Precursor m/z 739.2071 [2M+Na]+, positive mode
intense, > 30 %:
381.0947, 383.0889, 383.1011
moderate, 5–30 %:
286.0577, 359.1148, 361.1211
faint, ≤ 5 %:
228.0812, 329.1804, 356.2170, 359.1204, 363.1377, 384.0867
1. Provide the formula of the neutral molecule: C19H19ClN2O3
2. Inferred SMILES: O=C(Nc1ccc(CC(=O)N2CCOCC2)cc1)c1cccc(Cl)c1
3. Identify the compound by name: 3-chloro-N-{4-[2-(morpholin-4-yl)-2-oxoethyl]phenyl}benzamide
4. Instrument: Bruker timsTOF Pro 2
5. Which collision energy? 60 eV
6. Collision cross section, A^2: 267.9
